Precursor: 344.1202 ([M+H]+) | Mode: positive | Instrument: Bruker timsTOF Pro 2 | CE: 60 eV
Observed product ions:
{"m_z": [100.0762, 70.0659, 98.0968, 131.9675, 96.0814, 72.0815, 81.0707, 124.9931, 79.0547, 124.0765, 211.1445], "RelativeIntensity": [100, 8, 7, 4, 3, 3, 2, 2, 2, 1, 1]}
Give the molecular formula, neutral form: C15H22ClN3O2S
Annotated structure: O=C(Nc1ccsc1Cl)N1CCCC(CN2CCOCC2)C1
Known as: (3R)-N-(2-chlorothiophen-3-yl)-3-[(morpholin-4-yl)methyl]piperidine-1-carboxamide
